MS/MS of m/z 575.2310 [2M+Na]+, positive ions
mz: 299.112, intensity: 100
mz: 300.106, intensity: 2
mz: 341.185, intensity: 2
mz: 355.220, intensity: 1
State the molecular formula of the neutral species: C13H16N4O3. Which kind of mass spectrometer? Bruker timsTOF Pro 2. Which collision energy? 20/40/60 eV combined. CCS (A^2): 277.1.
